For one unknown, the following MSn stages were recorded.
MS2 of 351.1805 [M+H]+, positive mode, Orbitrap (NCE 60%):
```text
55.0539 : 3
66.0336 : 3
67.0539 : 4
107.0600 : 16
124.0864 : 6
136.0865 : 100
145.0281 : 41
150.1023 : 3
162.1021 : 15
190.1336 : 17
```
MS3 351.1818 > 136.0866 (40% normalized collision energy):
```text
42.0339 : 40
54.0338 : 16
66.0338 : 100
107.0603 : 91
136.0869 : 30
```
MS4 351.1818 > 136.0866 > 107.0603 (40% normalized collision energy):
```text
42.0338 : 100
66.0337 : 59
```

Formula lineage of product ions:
C20H23N4O2+ -(C13H13NO2)-> C7H10N3+ -(CH3N)-> C6H7N2+
formula: C20H22N4O2
smiles: Cc1cc(N2CCC(NC(=O)c3cc4ccccc4o3)CC2)nc(C)n1
